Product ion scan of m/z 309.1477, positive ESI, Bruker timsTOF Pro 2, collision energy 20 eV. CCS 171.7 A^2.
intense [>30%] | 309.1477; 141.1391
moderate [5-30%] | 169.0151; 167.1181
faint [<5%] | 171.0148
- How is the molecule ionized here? [M+H]+
- Propose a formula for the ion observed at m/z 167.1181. C9H15N2O+
- m/z 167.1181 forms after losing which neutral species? C6H7ClN2
- Composition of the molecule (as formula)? C15H21ClN4O
- how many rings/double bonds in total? 7
- Deduced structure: CN1C2CCC1CN(C(=O)NCc1ccc(Cl)cn1)CC2
